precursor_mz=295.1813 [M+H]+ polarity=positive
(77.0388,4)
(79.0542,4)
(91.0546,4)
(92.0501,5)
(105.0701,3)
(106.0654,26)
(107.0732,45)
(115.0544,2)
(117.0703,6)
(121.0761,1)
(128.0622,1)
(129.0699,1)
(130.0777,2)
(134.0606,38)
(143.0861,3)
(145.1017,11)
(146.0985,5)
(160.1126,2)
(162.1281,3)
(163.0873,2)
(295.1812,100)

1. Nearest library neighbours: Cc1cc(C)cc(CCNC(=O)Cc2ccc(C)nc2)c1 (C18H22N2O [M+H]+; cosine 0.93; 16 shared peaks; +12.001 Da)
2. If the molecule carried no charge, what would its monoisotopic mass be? 294.1732
3. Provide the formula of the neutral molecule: C19H22N2O
4. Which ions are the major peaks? 134.0606 C8H8NO+; 107.0732 C7H9N+; 106.0654 C7H8N+
5. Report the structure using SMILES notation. Cc1ccc(CC(=O)N2CCc3ccccc3C2(C)C)cn1
6. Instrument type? Bruker timsTOF Pro 2
7. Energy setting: 20/40/60 eV combined
8. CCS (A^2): 178.1
